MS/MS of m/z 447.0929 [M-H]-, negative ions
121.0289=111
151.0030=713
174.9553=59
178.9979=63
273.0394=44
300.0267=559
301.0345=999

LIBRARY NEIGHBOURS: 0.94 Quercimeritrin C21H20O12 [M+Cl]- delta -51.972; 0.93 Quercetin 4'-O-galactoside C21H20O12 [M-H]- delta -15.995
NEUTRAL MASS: 448.1006
CANDIDATE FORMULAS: C14H21Cl2F3N6O3 (-0.6 ppm), C21H20O11 (-0.9 ppm), C17H31Cl2O5PS (-1.1 ppm); 170 CHNOPSFCl formulas within 5 ppm
FORMULA: C21H20O11
FRAGMENTS: 301.0345 C15H9O7-, 300.0267 C15H8O7-, 273.0394 C14H9O6-, 151.0030 C7H3O4-
DIAGNOSTIC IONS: 151.0030 = flavonoid A-ring RDA ion (1,3A-)
NP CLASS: Shikimates and Phenylpropanoids; Flavonoids; Flavonols
GROUPS: phenol, alcohol, glycoside, benzene ring
NAME: Vincetoxicoside B
SMILES: CC1OC(Oc2cc(O)c3c(=O)c(O)c(-c4ccc(O)c(O)c4)oc3c2)C(O)C(O)C1O
REPORTED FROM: Hypericum japonicum, Arabidopsis thaliana
INSTRUMENT: Orbitrap ID-X
COLLISION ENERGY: NCE 45
